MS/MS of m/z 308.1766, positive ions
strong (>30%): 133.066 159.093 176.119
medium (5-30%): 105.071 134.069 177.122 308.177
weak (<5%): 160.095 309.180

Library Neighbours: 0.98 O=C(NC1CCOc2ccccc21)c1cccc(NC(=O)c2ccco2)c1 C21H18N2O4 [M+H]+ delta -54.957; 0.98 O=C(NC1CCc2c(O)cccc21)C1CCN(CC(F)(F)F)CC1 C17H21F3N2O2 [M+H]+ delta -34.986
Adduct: [M+H]+
Formula: C19H21N3O
Smiles: CCn1c(CNC2CCOc3ccccc32)nc2ccccc21
Name: N-[(1-ethyl-1H-1,3-benzodiazol-2-yl)methyl]-3,4-dihydro-2H-1-benzopyran-4-amine
Instrument: Bruker timsTOF Pro 2
Collision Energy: 20 eV
Ccs: 165.6
